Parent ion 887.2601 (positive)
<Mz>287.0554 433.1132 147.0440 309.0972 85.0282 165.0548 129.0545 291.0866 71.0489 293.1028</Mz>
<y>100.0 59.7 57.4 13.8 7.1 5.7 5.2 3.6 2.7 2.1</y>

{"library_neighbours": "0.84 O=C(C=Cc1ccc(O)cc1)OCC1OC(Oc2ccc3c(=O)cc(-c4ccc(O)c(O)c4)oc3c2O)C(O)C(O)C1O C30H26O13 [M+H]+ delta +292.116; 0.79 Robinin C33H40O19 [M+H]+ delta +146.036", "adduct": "[M+H]+", "formula": "C42H46O21", "diagnostic_ions": "147.0440 = coumaroyl acylium", "smiles": "CC1OC(OCC2OC(Oc3c(-c4ccc(O)cc4)oc4cc(OC5OC(C)C(O)C(O)C5O)cc(O)c4c3=O)C(O)C(O)C2OC(=O)C=Cc2ccc(O)cc2)C(O)C(O)C1O", "reported_from": "Eustoma exaltatum", "instrument": "Orbitrap ID-X", "collision_energy": "NCE 20%"}
